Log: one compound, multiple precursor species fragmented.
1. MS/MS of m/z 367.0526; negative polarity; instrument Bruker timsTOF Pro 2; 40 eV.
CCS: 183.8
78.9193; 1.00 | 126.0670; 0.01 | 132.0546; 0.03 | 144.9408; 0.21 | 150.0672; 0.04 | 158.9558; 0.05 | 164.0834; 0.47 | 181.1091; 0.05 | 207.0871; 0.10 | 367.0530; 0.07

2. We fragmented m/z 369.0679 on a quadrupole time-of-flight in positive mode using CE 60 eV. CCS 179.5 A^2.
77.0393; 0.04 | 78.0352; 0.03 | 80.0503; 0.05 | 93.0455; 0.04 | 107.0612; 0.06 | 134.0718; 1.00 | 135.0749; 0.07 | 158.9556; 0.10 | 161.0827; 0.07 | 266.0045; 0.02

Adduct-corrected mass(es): 368.0599 from 367.0526 as [M-H]-, 368.0606 from 369.0679 as [M+H]+.
Which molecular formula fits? C13H17BrN6O2
Annotate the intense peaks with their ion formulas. from the [M+H]+ precursor, 161.0827 C8H9N4+; 158.9556 C4H4BrN2+; 134.0718 C7H8N3+; 107.0612 C6H7N2+; 80.0503 C5H6N+
Structural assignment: COCc1nc2n(n1)CC(NC(=O)Cn1cc(Br)cn1)CC2
